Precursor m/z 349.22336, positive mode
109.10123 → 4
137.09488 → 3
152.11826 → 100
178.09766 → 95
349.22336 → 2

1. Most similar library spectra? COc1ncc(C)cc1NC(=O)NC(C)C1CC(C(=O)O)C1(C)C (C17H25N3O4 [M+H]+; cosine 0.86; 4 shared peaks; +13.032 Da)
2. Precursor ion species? [M+H]+
3. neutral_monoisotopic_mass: 348.2161
4. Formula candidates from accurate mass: C18H28N4O3 (-0.2 ppm), C12H29N8O2P (+2.8 ppm), C13H28F4N4O2 (+3.6 ppm), C11H25FN10O2 (+4.3 ppm); 12 CHNOPSFCl formulas within 5 ppm
5. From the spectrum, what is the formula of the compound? C18H28N4O3
6. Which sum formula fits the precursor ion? C18H29N4O3+
7. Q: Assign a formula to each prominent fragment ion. 178.09766 C9H12N3O+; 152.11826 C8H14N3+; 109.10123 C8H13+
8. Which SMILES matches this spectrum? Cc1ccc(NC(=O)NC(C)C2CC(C(=O)O)C2(C)C)c(N(C)C)n1
9. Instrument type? Orbitrap ID-X
10. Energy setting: 30% (normalized)
